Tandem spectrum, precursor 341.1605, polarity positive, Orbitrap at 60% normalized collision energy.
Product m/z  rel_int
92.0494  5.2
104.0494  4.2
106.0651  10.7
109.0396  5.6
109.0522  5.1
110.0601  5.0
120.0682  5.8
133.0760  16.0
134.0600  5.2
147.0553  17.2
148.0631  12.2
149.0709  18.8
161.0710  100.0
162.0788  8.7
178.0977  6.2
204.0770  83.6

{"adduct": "[M+H]+", "formula": "C18H20N4O3", "smiles": "CCOc1ccccc1NC(=O)NCc1ccc(-c2ccnn2C)o1"}
